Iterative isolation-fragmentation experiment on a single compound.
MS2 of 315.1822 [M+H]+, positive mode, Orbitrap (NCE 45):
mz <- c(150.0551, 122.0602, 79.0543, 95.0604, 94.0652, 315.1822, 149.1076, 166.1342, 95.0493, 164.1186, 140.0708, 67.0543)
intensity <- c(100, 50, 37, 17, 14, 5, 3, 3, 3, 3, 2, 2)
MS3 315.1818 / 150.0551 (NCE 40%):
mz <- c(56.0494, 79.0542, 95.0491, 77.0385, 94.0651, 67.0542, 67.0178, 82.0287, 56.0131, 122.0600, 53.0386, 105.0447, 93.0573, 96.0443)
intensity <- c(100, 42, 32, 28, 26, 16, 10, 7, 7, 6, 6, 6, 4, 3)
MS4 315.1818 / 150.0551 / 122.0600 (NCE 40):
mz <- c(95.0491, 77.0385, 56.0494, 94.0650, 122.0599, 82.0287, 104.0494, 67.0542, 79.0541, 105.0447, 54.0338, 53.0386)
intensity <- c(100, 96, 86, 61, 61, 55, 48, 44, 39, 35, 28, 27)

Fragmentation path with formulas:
C17H23N4O2+, minus C9H15N3 gives C8H8NO2+, minus CO gives C7H8NO+
1. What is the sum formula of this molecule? C17H22N4O2
2. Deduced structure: CCc1cc(C(=O)N2CCC(Cc3cnn(C)c3)C2)cc(=O)[nH]1
